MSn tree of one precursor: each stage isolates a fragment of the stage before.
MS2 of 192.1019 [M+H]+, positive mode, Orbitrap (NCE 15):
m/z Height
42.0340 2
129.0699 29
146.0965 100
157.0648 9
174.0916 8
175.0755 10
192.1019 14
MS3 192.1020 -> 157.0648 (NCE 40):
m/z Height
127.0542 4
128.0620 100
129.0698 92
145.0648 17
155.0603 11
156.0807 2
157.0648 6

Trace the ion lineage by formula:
C11H14NO2+ -(H5NO)-> C11H9O+
Q: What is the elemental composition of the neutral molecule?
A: C11H13NO2
Q: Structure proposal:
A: NC1(C(=O)O)CC(c2ccccc2)C1
Q: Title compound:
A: 1-amino-3-phenylcyclobutane-1-carboxylic acid
